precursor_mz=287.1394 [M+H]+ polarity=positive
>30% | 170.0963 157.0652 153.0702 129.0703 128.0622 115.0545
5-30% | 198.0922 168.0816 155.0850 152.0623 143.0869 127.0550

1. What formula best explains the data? C16H18N2O3
2. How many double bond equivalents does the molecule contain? 9
3. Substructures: ester; urea; benzene ring
4. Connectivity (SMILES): C(=O)(OCC)C1=C(C)NC(=O)NC1C=Cc1ccccc1
5. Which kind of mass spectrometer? Bruker timsTOF Pro 2
6. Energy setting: 40 eV
7. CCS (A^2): 176.5
